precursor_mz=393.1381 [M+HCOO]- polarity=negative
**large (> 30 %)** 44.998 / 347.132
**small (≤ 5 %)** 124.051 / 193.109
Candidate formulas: C17H18F2N4O2 (+0.3 ppm), C19H24O4S (+1.1 ppm), C12H16N10O3 (-2.3 ppm), C11H24Cl2F2N6 (-2.5 ppm), C16H22F2O6 (+4.2 ppm); 38 CHNOPSFCl formulas within 5 ppm. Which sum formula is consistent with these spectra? C17H18F2N4O2. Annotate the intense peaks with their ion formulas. 347.132 C17H17F2N4O2-. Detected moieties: amide; benzene ring; pyrrolidine; pyrazole; aryl fluoride. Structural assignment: CC(=O)Nc1cnn(C2CCN(C(=O)Cc3ccc(F)cc3F)C2)c1. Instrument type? Orbitrap ID-X. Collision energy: 20% (normalized).
